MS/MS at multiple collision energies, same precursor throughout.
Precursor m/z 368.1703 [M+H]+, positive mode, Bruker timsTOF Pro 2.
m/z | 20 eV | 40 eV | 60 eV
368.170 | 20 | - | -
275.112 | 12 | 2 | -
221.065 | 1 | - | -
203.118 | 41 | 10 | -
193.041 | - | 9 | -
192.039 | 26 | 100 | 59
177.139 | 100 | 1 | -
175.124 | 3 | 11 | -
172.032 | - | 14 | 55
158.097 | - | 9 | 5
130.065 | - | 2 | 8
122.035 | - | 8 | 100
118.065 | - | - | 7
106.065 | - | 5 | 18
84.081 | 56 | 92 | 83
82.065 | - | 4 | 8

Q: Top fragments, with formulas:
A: 275.112 C11H14F3N4O+, 203.118 C12H15N2O+, 192.039 C6H5F3N3O+, 172.032 C6H4F2N3O+, 122.035 C5H4N3O+, 106.065 C7H8N+, 84.081 C5H10N+
Q: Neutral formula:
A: C17H20F3N5O
Q: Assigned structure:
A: c1cccc(NC2CCCN(C(=O)Nc3ccn(CC(F)(F)F)n3)C2)c1
